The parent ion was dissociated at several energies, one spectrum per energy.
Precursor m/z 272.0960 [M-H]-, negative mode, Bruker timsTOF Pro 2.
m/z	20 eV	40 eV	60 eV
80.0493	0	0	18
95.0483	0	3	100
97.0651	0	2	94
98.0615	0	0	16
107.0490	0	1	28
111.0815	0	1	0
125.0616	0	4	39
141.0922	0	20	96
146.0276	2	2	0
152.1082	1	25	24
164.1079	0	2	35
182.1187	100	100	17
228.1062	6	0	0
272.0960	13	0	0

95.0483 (C6H7O-) becomes the base peak at high energy, while 182.1187 (C10H16NO2-) holds that role at low energy.
1. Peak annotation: 182.1187 C10H16NO2-; 164.1079 C10H14NO-; 152.1082 C9H14NO-; 125.0616 C7H9O2-; 107.0490 C7H7O-; 98.0615 C5H8NO-; 97.0651 C6H9O-; 95.0483 C6H7O-
2. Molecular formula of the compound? C12H19NO4S
3. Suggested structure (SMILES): O=C(CC1CCCCO1)NC1(C(=O)O)CCSC1
